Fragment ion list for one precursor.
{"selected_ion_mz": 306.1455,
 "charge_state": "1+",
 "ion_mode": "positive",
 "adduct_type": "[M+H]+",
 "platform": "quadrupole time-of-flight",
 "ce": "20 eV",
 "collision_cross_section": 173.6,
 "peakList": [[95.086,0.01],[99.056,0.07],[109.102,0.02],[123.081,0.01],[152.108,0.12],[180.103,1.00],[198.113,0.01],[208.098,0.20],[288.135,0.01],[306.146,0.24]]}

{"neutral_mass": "305.1376", "precursor_ion": "C15H20N3O4+", "fragments": "208.098 C11H14NO3+; 180.103 C10H14NO2+; 152.108 C9H14NO+", "formula": "C15H19N3O4", "rdbe": "8", "groups": "amide, imide", "smiles": "N(C(=O)CN1C(=O)CC2(CCCCC2)C1=O)c1cc(C)on1", "name": "2-{1,3-dioxo-2-azaspiro[4.5]decan-2-yl}-N-(5-methyl-1,2-oxazol-3-yl)acetamide"}
